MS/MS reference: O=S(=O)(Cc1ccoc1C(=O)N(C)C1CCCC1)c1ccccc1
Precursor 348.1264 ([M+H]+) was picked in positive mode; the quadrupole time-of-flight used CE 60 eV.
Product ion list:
strong (>30%): 109.0290 [C6H5O2+]
medium (5-30%): 81.0337 [C5H5O+] 138.0556 [C7H8NO2+]
weak (<5%): 97.0110 [C5H5S+] 110.0605 [C6H8NO+] 125.0061 [C6H5OS+]
CCS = 180.4
